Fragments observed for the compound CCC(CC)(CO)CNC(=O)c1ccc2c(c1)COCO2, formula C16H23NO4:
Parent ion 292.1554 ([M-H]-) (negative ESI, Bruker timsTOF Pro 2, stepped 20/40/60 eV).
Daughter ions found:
strong (>30%): 262.145 [C15H20NO3-] 292.155 [C16H22NO4-]
medium (5-30%): 99.082 [C6H11O-] 105.035 [C7H5O-] 107.050 [C7H7O-] 148.041 [C8H6NO2-] 161.048 [C9H7NO2-] 232.134 [C14H18NO2-]
Collision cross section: 175.5
